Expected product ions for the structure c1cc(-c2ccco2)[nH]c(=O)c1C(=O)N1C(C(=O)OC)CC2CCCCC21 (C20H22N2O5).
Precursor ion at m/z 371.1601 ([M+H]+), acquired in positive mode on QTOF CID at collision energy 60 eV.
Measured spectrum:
- big peaks [30-100%]: 188.035 [C10H6NO3+]
- mid-size peaks [5-30%]: 105.034 [C7H5O+]	132.045 [C8H6NO+]	104.050 [C7H6N+]	77.040 [C6H5+]	120.009 [C6H2NO2+]	160.040 [C9H6NO2+]	117.034
- small peaks [0-5%]: 124.113 [C8H14N+]	89.040	133.029	88.040 [C3H6NO2+]	95.014
Ion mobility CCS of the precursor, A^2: 187.9
